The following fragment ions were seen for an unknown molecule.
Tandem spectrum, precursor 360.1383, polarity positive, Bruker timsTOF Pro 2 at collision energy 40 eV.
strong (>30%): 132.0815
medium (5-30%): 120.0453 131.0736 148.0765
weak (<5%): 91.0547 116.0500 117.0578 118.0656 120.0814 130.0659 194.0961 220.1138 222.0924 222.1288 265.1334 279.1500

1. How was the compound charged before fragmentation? [M+H]+
2. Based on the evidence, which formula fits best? C18H21N3O3S
3. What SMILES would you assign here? NS(=O)(=O)c1ccc2c(c1)N(Cc1ccc(C(=O)NC)cc1)CCC2
